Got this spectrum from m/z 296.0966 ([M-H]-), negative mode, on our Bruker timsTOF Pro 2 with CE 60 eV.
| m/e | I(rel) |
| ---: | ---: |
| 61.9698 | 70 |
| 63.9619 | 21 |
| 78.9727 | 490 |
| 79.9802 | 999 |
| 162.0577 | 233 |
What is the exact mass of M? 297.1035. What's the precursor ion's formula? C14H18NO4S-. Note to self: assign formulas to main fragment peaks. 79.9802 H2NO2S-; 78.9727 HNO2S-; 61.9698 NOS-. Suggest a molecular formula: C14H19NO4S. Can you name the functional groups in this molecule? carboxylic acid; sulfonamide; benzene ring. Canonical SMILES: O=S(=O)(NCc1cccc(C(=O)O)c1)C1(C(C)C)CC1.
